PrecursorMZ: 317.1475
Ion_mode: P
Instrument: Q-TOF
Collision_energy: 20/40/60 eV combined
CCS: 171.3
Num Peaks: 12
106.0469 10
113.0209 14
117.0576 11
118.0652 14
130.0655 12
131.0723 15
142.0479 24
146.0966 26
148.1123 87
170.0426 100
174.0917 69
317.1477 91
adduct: [M+H]+
formula: C15H19F3N2O2
smiles: CN(CC(O)C(F)(F)F)C(=O)c1cc(C2CC2)[nH]c1C1CC1
